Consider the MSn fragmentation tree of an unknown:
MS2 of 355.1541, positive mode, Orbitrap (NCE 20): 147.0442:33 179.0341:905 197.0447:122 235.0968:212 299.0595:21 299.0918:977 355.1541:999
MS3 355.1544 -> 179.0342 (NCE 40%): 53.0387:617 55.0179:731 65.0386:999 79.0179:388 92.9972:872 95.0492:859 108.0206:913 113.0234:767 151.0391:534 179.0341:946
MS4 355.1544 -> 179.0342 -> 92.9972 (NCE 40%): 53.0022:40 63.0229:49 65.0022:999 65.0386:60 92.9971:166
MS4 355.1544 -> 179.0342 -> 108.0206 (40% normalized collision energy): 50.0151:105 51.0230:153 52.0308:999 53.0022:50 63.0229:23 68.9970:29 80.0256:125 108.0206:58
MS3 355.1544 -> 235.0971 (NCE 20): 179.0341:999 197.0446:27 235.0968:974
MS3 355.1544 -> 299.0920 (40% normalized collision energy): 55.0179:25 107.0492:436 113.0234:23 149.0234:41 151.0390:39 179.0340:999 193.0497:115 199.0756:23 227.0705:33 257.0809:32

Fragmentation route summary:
C21H23O5+ -(C12H16O)-> C9H7O4+ -(C3H3O2)-> C6H4O2+
C21H23O5+ -(C8H8O)-> C13H15O4+
C21H23O5+ -(C4H8)-> C17H15O5+
1. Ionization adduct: [M+H]+
2. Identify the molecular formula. C21H22O5
3. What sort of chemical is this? Phenylpropanoids and polyketides > Flavonoids > Flavans
4. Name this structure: Isoxanthohumol(Sophora)
5. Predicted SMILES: COc1cc(O)c(CC=C(C)C)c2c1C(=O)CC(c1ccc(O)cc1)O2
